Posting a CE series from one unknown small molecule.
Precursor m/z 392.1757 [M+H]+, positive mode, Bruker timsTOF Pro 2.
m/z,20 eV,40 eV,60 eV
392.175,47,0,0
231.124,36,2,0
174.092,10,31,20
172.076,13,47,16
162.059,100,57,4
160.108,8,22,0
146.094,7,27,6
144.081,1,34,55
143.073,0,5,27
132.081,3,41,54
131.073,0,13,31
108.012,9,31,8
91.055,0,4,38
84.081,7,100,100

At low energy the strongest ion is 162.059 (C6H12NO2S+), but at high energy 84.081 (C5H10N+) outgrows it.
fragments: 231.124 C12H15N4O+; 162.059 C6H12NO2S+; 108.012 C2H6NO2S+; 91.055 C7H7+; 84.081 C5H10N+
formula: C18H25N5O3S
smiles: Cc1ccc(-n2nnc(C(=O)N(C)C3CCN(S(C)(=O)=O)CC3)c2C)cc1
